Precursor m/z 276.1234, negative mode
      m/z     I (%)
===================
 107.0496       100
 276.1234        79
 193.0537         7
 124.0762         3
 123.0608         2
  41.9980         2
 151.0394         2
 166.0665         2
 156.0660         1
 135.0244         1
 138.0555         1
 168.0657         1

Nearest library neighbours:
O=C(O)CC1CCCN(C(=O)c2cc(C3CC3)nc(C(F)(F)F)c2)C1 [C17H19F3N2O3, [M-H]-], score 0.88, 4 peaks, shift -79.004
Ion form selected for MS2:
[M-H]-
How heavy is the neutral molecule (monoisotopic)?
277.1314
State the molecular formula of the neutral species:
C15H19NO4
Main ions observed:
107.0496 C7H7O-
In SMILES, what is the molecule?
c1ccccc1COC(=O)N1CC(C(=O)O)CCC1C
Instrument:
Orbitrap ID-X
CE:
NCE 20/30/60 merged
